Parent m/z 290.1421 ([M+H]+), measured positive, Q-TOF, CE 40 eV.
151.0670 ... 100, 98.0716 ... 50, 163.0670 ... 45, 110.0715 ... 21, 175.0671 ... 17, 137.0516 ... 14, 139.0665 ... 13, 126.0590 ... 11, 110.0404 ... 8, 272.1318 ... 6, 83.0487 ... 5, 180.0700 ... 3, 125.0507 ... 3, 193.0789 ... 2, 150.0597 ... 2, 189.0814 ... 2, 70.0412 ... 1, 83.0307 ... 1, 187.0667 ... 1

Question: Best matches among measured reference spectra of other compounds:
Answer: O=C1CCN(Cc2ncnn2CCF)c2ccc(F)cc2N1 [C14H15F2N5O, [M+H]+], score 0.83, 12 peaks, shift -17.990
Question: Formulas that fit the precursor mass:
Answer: C14H16FN5O (+3.2 ppm), C14H19N5S (-4.5 ppm), C8H18F3N5O3 (-4.7 ppm); 20 CHNOPSFCl formulas within 10 ppm
Question: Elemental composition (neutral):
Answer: C14H16FN5O
Question: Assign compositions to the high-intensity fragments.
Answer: 163.0670 C9H8FN2+; 151.0670 C8H8FN2+; 98.0716 C4H8N3+
Question: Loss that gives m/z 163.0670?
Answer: C5H9N3O
Question: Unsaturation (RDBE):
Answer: 9
Question: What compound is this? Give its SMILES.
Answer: CCc1nc(CN2CCC(=O)Nc3cc(F)ccc32)n[nH]1
Question: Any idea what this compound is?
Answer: 5-[(5-ethyl-1H-1,2,4-triazol-3-yl)methyl]-8-fluoro-2,3,4,5-tetrahydro-1H-1,5-benzodiazepin-2-one
